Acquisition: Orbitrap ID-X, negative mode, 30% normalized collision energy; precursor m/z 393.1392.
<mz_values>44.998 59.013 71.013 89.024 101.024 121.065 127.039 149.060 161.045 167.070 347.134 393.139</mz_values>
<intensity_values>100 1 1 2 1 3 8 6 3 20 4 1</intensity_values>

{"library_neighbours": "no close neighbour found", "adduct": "[M+HCOO]-", "formula": "C15H24O9", "precursor_ion": "C16H25O11-", "class": "Lipids and lipid-like molecules > Prenol lipids", "np_class": "Terpenoids > Monoterpenoids", "groups": "alcohol; glycoside", "smiles": "CC1(O)CC(O)C2C=COC(OC3OC(CO)C(O)C(O)C3O)C21", "name": "Ajugol"}
